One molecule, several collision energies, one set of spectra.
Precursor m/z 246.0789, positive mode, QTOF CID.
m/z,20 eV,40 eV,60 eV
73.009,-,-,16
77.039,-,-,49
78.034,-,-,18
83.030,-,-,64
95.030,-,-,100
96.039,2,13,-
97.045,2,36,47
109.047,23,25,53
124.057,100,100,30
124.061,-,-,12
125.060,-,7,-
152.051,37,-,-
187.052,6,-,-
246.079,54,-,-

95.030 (C6H4F+) becomes the base peak at high energy, while 124.057 (C7H7FN+) holds that role at low energy.
1. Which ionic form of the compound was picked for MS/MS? [M+H]+
2. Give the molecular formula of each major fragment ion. 152.051 C8H7FNO+, 124.061 C4H6N5+, 124.057 C7H7FN+, 109.047 C7H6F+, 97.045 C6H6F+, 96.039 C6H5F+, 95.030 C6H4F+
3. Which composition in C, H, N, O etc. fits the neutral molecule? C11H8FN5O
4. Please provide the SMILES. N#Cc1nncn1CC(=O)Nc1ccc(F)cc1
